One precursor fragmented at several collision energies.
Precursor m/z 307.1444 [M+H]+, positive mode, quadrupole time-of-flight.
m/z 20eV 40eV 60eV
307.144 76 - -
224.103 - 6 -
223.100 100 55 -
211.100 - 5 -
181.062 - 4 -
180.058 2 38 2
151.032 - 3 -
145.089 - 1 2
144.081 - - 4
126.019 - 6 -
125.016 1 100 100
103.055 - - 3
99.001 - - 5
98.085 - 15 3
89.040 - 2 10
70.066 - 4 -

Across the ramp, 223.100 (C12H16ClN2+) is the base peak at the low end and 125.016 (C7H6Cl+) at the high end.
FRAGMENTS: 223.100 C12H16ClN2+, 180.058 C10H11ClN+, 125.016 C7H6Cl+, 98.085 C5H10N2+
FORMULA: C14H19ClN6
SMILES: Cn1nnc(CN2CCN(Cc3cccc(Cl)c3)CC2)n1
NAME: 1-[(3-chlorophenyl)methyl]-4-[(2-methyl-2H-1,2,3,4-tetrazol-5-yl)methyl]piperazine
